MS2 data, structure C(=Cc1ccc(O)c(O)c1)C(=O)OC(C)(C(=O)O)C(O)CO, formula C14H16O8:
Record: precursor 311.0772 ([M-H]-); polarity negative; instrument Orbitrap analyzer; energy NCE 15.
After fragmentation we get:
149.0456  1.00
179.0350  0.11
311.0761  0.12
